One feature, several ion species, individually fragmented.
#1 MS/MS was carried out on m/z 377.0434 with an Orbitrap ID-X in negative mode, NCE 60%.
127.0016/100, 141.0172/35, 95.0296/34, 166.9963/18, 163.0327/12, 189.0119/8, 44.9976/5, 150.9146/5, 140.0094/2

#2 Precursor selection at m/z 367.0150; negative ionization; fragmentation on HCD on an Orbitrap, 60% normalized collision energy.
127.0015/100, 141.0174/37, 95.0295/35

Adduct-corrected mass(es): 332.0452 from 377.0434 as [M+HCOO]-, 332.0456 from 367.0150 as [M+Cl]-.
Assigned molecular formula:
C16H13FN2OS2
Q: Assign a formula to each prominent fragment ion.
from the [M+HCOO]- precursor, 163.0327 C8H7N2S-; 95.0296 C6H4F-
Propose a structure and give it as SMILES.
Cc1nc2cc(NC(=O)CSc3ccc(F)cc3)ccc2s1
